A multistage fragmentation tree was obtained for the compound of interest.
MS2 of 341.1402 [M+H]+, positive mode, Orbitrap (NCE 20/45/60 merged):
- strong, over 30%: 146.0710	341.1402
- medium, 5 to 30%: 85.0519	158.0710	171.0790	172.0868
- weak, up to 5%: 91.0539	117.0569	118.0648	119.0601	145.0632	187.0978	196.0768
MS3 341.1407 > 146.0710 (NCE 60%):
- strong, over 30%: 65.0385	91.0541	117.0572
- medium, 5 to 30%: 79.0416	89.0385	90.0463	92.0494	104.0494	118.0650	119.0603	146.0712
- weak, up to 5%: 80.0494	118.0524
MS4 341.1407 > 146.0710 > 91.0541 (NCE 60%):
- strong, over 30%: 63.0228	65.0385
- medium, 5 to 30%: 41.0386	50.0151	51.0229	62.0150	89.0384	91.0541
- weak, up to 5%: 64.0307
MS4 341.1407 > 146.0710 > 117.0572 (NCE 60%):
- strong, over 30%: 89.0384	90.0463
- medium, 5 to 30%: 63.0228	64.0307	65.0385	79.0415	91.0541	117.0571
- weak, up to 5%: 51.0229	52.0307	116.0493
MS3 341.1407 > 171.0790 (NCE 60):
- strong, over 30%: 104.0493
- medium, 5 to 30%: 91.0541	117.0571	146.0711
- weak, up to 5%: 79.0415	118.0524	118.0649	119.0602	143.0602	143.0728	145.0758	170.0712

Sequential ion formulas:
C18H18FN4O2+ -(C10H10FNO2)-> C8H8N3+ -(CHN3)-> C7H7+
C18H18FN4O2+ -(C10H10FNO2)-> C8H8N3+ -(HN2)-> C8H7N+
C18H18FN4O2+ -(C8H9FNO2)-> C10H9N3+
Question: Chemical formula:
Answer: C18H17FN4O2
Question: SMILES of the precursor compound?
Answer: O=C(COc1ccc(F)cc1)NCCn1cc(-c2ccncc2)cn1
Question: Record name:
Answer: 2-(4-fluorophenoxy)-N-{2-[4-(pyridin-4-yl)-1H-pyrazol-1-yl]ethyl}acetamide
